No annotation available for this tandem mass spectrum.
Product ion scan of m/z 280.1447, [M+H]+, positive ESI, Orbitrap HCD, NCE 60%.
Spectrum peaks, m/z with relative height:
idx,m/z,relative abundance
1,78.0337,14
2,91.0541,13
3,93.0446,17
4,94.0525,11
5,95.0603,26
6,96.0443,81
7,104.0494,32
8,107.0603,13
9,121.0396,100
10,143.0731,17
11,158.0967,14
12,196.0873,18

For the [M+H]+ case the neutral comes to 280.1447 - 1.0073 = 279.1374 Da.
7 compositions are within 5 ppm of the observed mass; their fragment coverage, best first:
C17H17N3O +0.9 ppm, 100%
C14H18FN3O2 -3.2 ppm, 95%
C7H15F2N9O +2.4 ppm, 63%
C15H22NO2P -5.0 ppm, 48%
Fragments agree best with C17H17N3O, which has 11 rings plus double bonds and a +0.9 ppm error.
Assign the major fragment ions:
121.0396 C6H5N2O+, loss of C11H13N
107.0603 C6H7N2+, loss of C11H11NO
95.0603 C5H7N2+, loss of C12H11NO
94.0525 C5H6N2+, loss of C12H12NO
93.0446 C5H5N2+, loss of C12H13NO
78.0337 C5H4N+, loss of C12H14N2O
These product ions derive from CCCc1c(-c2ccccc2)[nH]n(-c2ccccn2)c1=O, molecular formula C17H17N3O.
